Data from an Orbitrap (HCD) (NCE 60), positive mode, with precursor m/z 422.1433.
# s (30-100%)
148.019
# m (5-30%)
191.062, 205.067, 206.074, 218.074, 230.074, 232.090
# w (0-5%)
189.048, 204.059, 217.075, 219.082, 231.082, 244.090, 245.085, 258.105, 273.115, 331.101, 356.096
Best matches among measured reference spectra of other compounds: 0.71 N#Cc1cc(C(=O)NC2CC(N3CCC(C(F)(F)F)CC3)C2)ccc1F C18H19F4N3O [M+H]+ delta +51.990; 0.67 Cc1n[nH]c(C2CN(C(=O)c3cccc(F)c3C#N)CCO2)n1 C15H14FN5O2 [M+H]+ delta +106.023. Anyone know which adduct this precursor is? [M+H]+. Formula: C22H20FN5OS. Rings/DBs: 15. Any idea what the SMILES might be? N1(c2ccc(-c3nc(CC)cs3)cn2)CCN(C(=O)c2ccc(C#N)cc2F)CC1. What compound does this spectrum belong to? 4-({4-[5-(4-ETHYL-1,3-THIAZOL-2-YL)-2-PYRIDYL]PIPERAZINO}CARBONYL)-3-FLUOROBENZONITRILE.
